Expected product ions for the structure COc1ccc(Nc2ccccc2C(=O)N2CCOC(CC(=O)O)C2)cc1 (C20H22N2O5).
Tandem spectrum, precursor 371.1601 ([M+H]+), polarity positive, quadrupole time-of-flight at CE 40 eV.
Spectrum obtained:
x=183.0683 y=35
x=211.0629 y=24
x=226.0867 y=100
Ion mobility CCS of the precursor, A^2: 184.3
